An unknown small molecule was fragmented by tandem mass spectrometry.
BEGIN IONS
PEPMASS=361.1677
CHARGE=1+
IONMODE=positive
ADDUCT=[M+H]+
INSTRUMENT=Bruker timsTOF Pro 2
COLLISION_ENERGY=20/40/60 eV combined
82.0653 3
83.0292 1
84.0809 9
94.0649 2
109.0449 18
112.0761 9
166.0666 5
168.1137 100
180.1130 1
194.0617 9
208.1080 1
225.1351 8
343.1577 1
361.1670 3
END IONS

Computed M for [M+H]+: 361.1677 - 1.0073 = 360.1604
formula_candidates=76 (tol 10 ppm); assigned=C18H21FN4O3; error=+1.8 ppm; rdbe=10
Fragment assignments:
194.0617 C10H9FNO2+, loss of C8H13N3O
168.1137 C8H14N3O+, loss of C10H8FNO2
112.0761 C6H10NO+, loss of C12H12FN3O2
109.0449 C7H6F+, loss of C11H16N4O3; fluorobenzyl
84.0809 C5H10N+, loss of C13H12FN3O3; tetrahydropyridinium (piperidine type)
Annotation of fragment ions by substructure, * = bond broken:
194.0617 *C(=O)CNC(=O)Cc1cccc(F)c1
168.1137 *N1CCC(c2nc(C)no2)CC1
112.0761 *C(=O)N1CCC(*)CC1
109.0449 *Cc1cccc(F)c1
Top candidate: 2-(3-fluorophenyl)-N-{2-[4-(3-methyl-1,2,4-oxadiazol-5-yl)piperidin-1-yl]-2-oxoethyl}acetamide, C18H21FN4O3, SMILES Cc1noc(C2CCN(C(=O)CNC(=O)Cc3cccc(F)c3)CC2)n1
